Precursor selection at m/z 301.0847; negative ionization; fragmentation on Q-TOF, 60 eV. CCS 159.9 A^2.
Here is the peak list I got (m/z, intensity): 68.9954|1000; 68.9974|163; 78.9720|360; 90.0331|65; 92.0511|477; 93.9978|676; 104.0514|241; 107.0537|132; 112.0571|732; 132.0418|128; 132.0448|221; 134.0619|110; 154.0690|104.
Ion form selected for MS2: [M-H]-. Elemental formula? C10H17F3N2O3S. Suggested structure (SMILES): CS(=O)(=O)NCCC(=O)N1CCCC(C(F)(F)F)C1.
